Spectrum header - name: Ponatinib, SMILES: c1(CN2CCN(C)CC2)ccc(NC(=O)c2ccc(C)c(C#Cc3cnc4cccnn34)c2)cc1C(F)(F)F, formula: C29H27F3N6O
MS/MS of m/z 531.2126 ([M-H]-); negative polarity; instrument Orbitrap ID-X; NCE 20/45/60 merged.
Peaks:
59.0258	2
160.0203	4
180.0265	5	C9H4F2NO-
200.0325	9	C9H5F3NO-
230.0718	3	C15H8N3-
231.0795	35
234.0666	4
263.0692	9	C15H10F3O-
431.1110	5
432.1185	20
531.2105	100	C29H26F3N6O-
